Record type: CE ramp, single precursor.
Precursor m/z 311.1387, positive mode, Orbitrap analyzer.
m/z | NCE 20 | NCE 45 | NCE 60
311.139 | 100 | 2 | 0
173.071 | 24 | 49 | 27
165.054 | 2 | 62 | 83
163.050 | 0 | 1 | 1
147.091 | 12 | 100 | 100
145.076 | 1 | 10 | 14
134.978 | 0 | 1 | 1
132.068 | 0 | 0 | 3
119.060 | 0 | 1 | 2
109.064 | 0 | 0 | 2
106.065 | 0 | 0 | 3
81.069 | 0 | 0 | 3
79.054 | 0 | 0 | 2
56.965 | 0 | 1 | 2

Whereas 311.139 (C18H19N2O3+) is the most intense fragment under gentle conditions, 147.091 (C9H11N2+) prevails under harsh ones.
Question: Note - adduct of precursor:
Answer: [M+H]+
Question: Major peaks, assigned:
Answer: 173.071 C10H9N2O+; 165.054 C9H9O3+; 147.091 C9H11N2+; 145.076 C9H9N2+
Question: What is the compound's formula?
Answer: C18H18N2O3
Question: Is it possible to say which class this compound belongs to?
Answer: Organic oxygen compounds / Organooxygen compounds
Question: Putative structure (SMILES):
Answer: CCc1cc(C(=O)Cc2nc3ccccc3n2C)c(O)cc1O
